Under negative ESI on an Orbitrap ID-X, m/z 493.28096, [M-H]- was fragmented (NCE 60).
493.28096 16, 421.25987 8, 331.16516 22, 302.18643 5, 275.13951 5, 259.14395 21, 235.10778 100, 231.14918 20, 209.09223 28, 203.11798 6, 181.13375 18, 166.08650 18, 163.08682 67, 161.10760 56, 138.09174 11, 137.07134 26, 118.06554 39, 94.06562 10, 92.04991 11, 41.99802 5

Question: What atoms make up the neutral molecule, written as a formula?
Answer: C28H38N4O4
Question: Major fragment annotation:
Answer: 235.10778 C12H15N2O3-; 163.08682 C9H11N2O-; 161.10760 C10H13N2-
Question: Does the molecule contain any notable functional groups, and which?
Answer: ester, amide, aniline nitrogen, benzene ring, piperidine, piperazine
Question: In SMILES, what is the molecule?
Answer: CCOC(=O)c1c(C)[nH]c(C(=O)N2CCC(C(C)C(=O)N3CCN(c4ccccc4)CC3)CC2)c1C
